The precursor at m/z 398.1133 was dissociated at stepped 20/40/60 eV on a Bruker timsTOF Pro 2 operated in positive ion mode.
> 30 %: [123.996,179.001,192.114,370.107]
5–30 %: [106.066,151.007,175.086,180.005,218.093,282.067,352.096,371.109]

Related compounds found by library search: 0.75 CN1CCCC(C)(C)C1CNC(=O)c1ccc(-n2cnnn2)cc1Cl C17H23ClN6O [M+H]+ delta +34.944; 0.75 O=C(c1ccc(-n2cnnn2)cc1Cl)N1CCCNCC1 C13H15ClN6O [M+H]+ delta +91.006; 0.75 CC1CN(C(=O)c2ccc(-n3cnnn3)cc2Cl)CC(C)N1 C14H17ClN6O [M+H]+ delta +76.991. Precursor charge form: [M+H]+. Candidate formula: C18H16ClN7O2. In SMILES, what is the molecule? C1CN(c2cccc(NC(=O)c3ccc(-n4cnnn4)cc3Cl)c2C)C(=O)N1.
